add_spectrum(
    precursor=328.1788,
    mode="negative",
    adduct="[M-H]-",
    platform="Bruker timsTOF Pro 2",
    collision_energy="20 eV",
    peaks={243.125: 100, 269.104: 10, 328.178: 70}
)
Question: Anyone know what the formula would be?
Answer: C17H23N5O2
Question: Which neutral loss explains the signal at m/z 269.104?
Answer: C3H9N
Question: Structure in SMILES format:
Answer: Cc1nn(C)c(C)c1C(=O)Nc1cccc(NC(=O)NC(C)C)c1
